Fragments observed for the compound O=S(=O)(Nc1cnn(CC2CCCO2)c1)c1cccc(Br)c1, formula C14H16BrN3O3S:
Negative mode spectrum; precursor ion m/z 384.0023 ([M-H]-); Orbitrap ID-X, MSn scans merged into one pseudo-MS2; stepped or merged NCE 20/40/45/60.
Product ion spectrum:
63.9620	2
78.9187	100
96.9295	4
143.0425	7
170.9452	2
218.9120	37
298.9366	3
384.0016	48
